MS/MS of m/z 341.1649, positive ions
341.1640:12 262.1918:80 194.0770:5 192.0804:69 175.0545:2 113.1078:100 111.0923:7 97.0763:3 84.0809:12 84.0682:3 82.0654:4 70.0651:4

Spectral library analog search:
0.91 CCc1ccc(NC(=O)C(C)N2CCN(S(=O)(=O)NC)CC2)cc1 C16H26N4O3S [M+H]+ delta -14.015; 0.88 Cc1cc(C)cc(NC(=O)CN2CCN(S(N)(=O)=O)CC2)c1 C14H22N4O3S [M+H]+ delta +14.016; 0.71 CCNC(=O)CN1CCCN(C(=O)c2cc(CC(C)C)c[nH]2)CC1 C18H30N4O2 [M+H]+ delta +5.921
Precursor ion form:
[M+H]+
Formulas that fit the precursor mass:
C16H30Cl2O3 (+1.2 ppm), C17H25ClF4 (-1.4 ppm), C15H24N4O3S (+2.1 ppm), C11H26ClN6O2P (+9.7 ppm), C11H20N10OS (+10.0 ppm); 47 CHNOPSFCl formulas within 10 ppm
Write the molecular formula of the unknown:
C15H24N4O3S
Product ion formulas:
262.1918 C15H24N3O+; 192.0804 C6H14N3O2S+; 113.1078 C6H13N2+; 111.0923 C6H11N2+; 84.0809 C5H10N+
What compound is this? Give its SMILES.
Cc1ccc(NC(=O)C(C)N2CCN(S(N)(=O)=O)CC2)cc1C
Instrument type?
Bruker timsTOF Pro 2
CE:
stepped 20/40/60 eV
CCS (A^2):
188.7
